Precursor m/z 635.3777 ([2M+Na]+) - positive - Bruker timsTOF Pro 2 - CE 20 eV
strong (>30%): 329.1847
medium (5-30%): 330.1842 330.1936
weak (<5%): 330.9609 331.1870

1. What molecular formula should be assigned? C17H26N2O3
